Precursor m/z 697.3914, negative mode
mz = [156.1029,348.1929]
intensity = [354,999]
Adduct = [2M-H]-
Formula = C18H27N3O4
Fragments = 348.1929 C18H26N3O4-; 156.1029 C8H14NO2-
Smiles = O=C(O)CCC1CCCCN1C(=O)CCc1nc(C2CCCC2)no1
Instrument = Bruker timsTOF Pro 2
Collision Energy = 20/40/60 eV combined
Ccs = 262.8
